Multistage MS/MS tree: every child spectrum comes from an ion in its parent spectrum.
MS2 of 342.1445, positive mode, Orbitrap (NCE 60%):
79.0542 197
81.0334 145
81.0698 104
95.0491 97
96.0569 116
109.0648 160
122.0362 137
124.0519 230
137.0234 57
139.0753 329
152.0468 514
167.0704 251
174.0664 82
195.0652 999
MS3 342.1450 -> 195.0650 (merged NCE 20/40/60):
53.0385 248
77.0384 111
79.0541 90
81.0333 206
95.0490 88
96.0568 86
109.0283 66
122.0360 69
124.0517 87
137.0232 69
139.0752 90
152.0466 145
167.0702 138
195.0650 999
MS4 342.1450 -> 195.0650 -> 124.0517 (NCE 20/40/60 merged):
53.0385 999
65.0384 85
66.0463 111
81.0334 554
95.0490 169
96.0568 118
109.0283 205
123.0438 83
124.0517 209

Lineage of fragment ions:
C18H20N3O4+ -(C8H9N3)-> C10H11O4+ -(C3H3O2)-> C7H8O2+
ADDUCT: [M+H]+
FORMULA: C18H19N3O4
SMILES: Cn1c(NC(=O)c2cc(OC)c(OC)c(OC)c2)nc2ccccc21
